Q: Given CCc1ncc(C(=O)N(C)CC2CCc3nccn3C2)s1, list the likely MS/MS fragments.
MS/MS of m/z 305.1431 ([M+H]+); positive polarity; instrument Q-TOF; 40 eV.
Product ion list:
strong (>30%): 140.0170 [C6H6NOS+] 135.0922 [C8H11N2+] 112.0218 [C5H6NS+]
medium (5-30%): 305.1428 [C15H21N4OS+] 142.0137 133.0764 [C8H9N2+] 121.0762 [C7H9N2+] 120.0686 [C7H8N2+] 119.0606 [C7H7N2+] 81.0448 [C4H5N2+]
weak (<5%): 287.1329 [C15H19N4S+] 107.0605 [C6H7N2+]
CCS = 174.0
